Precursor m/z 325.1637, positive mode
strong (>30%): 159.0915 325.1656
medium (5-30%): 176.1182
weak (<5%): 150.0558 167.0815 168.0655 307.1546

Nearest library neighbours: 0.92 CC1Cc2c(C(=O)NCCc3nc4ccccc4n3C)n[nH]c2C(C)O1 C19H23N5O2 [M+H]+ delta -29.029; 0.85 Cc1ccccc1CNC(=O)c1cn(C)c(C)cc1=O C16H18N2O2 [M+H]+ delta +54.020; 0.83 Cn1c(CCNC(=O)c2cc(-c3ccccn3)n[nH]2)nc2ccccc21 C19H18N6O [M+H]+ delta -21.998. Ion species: [M+Na]+. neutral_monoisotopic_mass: 302.1743. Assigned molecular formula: C16H22N4O2. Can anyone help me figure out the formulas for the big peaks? 176.1182 C10H14N3+, 159.0915 C10H11N2+. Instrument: Orbitrap ID-X. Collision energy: NCE 20.
